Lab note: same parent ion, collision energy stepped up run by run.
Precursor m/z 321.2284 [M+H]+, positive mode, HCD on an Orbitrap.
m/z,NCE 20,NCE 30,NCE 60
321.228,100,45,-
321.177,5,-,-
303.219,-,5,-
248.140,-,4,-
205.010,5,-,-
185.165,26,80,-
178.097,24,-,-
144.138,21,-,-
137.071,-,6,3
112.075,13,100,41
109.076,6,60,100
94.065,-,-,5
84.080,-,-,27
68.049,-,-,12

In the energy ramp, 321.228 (C17H29N4O2+) starts as the base peak and 109.076 (C6H9N2+) ends as it.
1. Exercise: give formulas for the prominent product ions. 185.165 C10H21N2O+; 178.097 C9H12N3O+; 144.138 C8H18NO+; 112.075 C6H10NO+; 109.076 C6H9N2+; 84.080 C5H10N+; 68.049 C4H6N+
2. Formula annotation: C17H28N4O2
3. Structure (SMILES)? Cc1n[nH]c(C)c1CC(=O)N1CCC(C(=O)NCC(C)C)CC1
